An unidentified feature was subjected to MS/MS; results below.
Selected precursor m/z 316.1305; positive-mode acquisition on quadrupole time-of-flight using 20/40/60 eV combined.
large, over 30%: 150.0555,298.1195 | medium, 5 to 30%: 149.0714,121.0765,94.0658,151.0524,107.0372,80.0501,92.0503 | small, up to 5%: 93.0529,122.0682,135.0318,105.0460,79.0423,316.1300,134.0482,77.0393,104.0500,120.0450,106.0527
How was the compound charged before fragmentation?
[M+H]+
What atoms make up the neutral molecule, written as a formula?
C16H17N3O4
Substructures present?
carboxylic acid; amide; methoxy; benzene ring; pyrazole
Molecular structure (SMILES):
n1cc(C2CC2C(=O)Nc2ccc(C(=O)O)c(OC)c2)cn1C
Molecule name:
2-methoxy-4-[2-(1-methyl-1H-pyrazol-4-yl)cyclopropaneamido]benzoic acid
